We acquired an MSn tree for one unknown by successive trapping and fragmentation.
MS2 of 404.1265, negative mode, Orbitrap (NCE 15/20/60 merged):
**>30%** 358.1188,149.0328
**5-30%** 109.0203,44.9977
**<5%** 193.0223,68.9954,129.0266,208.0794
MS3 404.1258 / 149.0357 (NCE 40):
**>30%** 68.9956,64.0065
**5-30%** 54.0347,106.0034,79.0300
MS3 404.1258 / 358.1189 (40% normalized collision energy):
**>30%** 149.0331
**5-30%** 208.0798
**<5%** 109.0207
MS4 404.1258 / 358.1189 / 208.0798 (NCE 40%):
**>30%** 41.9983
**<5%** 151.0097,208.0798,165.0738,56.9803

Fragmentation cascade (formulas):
C17H21F3N3O3S-, minus CH2O2 gives C16H19F3N3OS-, minus C5H5F3N2 gives C11H14NOS-
ADDUCT: [M+HCOO]-
FORMULA: C16H20F3N3OS
SMILES: CC(C)CC(C)c1sccc1NC(=O)c1cn(C)nc1C(F)(F)F
NAME: Penthiopyrad
